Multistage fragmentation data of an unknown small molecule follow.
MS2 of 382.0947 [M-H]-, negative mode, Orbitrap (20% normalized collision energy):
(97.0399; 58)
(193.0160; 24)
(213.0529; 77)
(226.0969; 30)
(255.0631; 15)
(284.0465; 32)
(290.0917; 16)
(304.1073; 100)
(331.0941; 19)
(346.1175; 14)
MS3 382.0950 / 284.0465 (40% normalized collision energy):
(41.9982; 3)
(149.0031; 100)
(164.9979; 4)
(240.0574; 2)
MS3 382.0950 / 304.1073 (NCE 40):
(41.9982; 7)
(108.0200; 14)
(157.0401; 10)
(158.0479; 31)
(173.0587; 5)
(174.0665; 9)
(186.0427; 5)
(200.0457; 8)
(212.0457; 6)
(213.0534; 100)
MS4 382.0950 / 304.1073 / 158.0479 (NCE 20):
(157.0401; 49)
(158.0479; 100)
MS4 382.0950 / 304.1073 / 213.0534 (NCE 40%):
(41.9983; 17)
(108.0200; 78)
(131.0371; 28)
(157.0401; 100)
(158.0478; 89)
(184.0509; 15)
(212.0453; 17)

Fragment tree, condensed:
C20H17ClN3O3-, minus C2H3ClO gives C18H14N3O2-
Neutral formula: C20H18ClN3O3. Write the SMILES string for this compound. c1ccc(Cl)c(C(=O)NC(Cc2ccccc2)C(=O)Nc2cc(C)on2)c1.
